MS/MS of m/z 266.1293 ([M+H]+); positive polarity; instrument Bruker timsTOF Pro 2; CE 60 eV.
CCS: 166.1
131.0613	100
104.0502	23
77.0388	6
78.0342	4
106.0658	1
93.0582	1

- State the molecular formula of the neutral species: C16H15N3O
- Assign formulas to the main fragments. 131.0613 C8H7N2+; 104.0502 C7H6N+; 77.0388 C6H5+
- SMILES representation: CN(C(=O)Cc1c[nH]c2ncccc12)c1ccccc1
